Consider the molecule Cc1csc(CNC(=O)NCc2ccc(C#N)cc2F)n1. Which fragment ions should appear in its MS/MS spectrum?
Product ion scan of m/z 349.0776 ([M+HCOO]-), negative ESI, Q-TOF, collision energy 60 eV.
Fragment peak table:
98.006	58
100.019	100
118.030	9
120.025	54
141.046	26
143.024	19
170.036	17
206.072	11
